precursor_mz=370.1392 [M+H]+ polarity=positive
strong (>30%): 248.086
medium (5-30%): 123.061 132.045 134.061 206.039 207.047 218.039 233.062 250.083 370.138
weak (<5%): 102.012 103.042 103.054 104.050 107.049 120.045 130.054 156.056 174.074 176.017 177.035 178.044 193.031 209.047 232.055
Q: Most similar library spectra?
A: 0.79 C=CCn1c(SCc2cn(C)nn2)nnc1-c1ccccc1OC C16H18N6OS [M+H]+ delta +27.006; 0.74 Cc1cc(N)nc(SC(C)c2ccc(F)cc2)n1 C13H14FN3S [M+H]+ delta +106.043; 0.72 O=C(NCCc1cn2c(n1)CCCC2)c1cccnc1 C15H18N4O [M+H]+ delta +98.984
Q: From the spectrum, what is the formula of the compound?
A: C20H20FN3OS
Q: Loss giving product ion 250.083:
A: C8H8O
Q: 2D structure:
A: C=CCn1c(SC(C)c2ccc(F)cc2)nnc1-c1ccccc1OC
Q: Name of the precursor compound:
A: 3-{[1-(4-fluorophenyl)ethyl]sulfanyl}-5-(2-methoxyphenyl)-4-(prop-2-en-1-yl)-4H-1,2,4-triazole
Q: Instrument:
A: Bruker timsTOF Pro 2
Q: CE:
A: 20/40/60 eV combined
Q: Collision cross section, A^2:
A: 183.0
